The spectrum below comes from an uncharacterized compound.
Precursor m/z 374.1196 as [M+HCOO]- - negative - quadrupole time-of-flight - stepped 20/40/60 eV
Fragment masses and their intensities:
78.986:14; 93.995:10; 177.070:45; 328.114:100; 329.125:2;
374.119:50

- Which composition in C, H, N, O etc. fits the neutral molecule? C14H20FN3O3S
- Substructures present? sulfonamide, urea, benzene ring, piperidine, aryl fluoride
- Putative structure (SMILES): CS(=O)(=O)N1CCC(NC(=O)NCc2ccccc2F)CC1
